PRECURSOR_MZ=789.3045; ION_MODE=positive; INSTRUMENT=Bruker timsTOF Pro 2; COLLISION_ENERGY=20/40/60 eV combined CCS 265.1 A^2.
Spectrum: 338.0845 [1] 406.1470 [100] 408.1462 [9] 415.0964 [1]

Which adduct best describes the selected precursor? [2M+Na]+
Which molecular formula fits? C19H26FNO4S
Best-matching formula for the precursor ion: C38H52F2N2NaO8S2+
